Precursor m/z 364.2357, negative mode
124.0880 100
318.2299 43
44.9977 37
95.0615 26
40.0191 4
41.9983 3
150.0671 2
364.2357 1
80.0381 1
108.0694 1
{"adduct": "[M+HCOO]-", "formula": "C17H29N5O", "neutral_losses": "CH2O2 (formic acid from the adduct) to 318.2299", "smiles": "c1(CC)cc(CNC(=O)NC2CCN(C3CCCC3)CC2)[nH]n1", "instrument": "Orbitrap ID-X, MSn scans merged into one pseudo-MS2", "collision_energy": "stepped or merged NCE 15/20/40/60"}
